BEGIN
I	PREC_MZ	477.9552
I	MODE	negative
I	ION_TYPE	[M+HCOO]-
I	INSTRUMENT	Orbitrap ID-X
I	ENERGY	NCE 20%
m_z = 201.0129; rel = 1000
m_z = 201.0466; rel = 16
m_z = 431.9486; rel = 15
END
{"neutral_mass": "432.9566", "formula": "C14H13BrFN3O3S2", "precursor_ion": "C15H14BrFN3O5S2-", "groups": "amide, aniline nitrogen, sulfonamide, benzene ring, thiophene, aryl fluoride, aryl bromide", "smiles": "CN1c2ccc(F)cc2N(CCNC(=O)c2cc(Br)cs2)S1(=O)=O"}
